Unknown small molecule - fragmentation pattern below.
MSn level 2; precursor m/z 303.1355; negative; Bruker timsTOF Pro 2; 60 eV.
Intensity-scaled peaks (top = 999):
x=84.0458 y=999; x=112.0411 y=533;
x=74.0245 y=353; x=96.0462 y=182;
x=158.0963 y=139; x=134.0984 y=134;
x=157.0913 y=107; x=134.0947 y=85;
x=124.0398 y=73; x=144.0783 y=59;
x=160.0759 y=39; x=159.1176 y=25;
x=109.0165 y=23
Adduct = [M-H]-
Neutral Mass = 304.1423
Precursor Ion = C16H19N2O4-
Formula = C16H20N2O4
Groups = carboxylic acid, amide, lactam, benzene ring
Smiles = C(NC(=O)C1CC(=O)N(c2c(C)cc(C)cc2C)C1)C(=O)O
